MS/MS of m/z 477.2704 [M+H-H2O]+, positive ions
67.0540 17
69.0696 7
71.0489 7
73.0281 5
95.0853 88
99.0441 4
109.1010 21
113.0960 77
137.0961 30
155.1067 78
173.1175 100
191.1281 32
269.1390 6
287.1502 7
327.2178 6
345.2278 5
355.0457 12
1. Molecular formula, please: C23H42O11
2. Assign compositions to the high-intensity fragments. 173.1175 C9H17O3+, 155.1067 C9H15O2+, 95.0853 C7H11+
3. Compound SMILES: CCC(C)C(CC(O)CC(=O)O)OC(=O)CC(O)CC(OC1OC(CO)C(O)C1O)C(C)CC
4. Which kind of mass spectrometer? Orbitrap ID-X
5. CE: NCE 15/20/60 merged
